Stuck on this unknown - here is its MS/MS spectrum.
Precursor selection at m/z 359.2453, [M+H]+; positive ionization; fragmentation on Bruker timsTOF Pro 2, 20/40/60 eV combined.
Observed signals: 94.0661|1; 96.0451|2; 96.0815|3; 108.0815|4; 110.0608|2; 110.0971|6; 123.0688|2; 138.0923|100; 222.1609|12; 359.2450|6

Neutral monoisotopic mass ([M+H]+): 359.2453 - 1.0073 = 358.2380 Da
Elemental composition C20H30N4O2 (+3.2 ppm, RDBE 8), picked from 21 formulas within 10 ppm.
Formulas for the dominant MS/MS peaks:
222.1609 C12H20N3O+, loss of C8H11NO
138.0923 C8H12NO+, loss of C12H19N3O
110.0971 C7H12N+, loss of C13H19N3O2
108.0815 C7H10N+, loss of C13H21N3O2
Taken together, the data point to Cc1nc(C(C)C)oc1CN1CC2CCCC2(c2nc(C(C)C)no2)C1 (C20H30N4O2).
